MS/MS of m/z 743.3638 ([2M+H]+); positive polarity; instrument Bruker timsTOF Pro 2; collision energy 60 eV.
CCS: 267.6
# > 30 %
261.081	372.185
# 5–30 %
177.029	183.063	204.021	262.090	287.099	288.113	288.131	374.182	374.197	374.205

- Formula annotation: C19H25N5OS
- Give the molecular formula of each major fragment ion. 372.185 C19H26N5OS+, 261.081 C12H13N4OS+
- Contained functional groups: amide; tertiary amine; pyridine; thiazole
- Assigned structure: O=C(c1csc(Nc2ccccn2)n1)N1CCCN(CC2CCC2)CC1
- Name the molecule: N-{4-[4-(cyclobutylmethyl)-1,4-diazepane-1-carbonyl]-1,3-thiazol-2-yl}pyridin-2-amine
